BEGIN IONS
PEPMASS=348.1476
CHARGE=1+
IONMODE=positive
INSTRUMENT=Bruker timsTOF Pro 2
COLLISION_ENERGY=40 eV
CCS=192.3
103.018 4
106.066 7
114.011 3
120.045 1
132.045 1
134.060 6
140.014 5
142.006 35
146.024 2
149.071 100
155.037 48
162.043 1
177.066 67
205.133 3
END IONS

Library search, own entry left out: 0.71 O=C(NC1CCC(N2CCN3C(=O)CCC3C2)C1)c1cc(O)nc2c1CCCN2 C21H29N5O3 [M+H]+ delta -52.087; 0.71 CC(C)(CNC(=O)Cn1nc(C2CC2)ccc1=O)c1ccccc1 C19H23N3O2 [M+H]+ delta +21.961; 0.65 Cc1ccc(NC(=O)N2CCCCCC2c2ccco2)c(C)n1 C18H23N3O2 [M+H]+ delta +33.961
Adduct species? [M+H]+
Which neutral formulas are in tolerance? C13H19F2N5O4 (-0.5 ppm), C18H22ClN3O2 (+0.8 ppm), C14H23FN3O4P (-2.0 ppm), C13H24F3NO4S (+7.2 ppm); 64 CHNOPSFCl formulas within 10 ppm
Q: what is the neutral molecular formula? C18H22ClN3O2
Best-matching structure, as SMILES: CN(C(=O)c1cc(Cl)cn1C)c1ccc(C(=O)NC(C)(C)C)cc1
